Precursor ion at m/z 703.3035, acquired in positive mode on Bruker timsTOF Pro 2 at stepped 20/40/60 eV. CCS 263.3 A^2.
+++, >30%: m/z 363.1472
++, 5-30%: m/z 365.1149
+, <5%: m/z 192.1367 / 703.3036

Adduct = [2M+Na]+
Formula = C15H24N4O3S
Smiles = CN(C)S(=O)(=O)c1ccc(NC(=O)N2CC(C(C)(C)C)C2)nc1
